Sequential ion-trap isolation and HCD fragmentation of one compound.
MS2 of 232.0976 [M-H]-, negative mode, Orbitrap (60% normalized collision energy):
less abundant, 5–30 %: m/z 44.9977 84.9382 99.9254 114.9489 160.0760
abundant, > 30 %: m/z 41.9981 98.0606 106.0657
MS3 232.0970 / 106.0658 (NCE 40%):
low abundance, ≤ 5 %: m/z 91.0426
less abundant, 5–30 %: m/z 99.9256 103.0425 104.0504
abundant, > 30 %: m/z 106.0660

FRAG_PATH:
C13H14NO3-, minus C6H6O3 gives C7H8N-
{"formula": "C13H15NO3", "smiles": "Cc1ccc(NC(=O)C2CCC2)cc1C(=O)O"}
